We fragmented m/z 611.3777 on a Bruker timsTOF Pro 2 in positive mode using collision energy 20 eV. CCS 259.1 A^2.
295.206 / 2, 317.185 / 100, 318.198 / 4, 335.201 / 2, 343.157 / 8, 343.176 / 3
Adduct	[2M+Na]+
Formula	C16H26N2O3
Precursor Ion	C32H52N4NaO6+
